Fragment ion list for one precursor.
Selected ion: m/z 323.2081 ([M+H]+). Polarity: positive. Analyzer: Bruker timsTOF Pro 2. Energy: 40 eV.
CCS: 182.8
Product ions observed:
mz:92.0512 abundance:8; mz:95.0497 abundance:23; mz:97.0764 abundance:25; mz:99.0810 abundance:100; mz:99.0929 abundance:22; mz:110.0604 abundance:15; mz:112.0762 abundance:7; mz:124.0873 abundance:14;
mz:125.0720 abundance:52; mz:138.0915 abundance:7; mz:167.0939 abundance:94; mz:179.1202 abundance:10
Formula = C16H26N4O3
Groups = amide, methoxy, tertiary amine, piperazine
Name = 2-cyclopropyl-1-{4-[(5-ethyl-1,2,4-oxadiazol-3-yl)methyl]piperazin-1-yl}-2-methoxypropan-1-one
Smiles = CCc1nc(CN2CCN(C(=O)C(C)(OC)C3CC3)CC2)no1
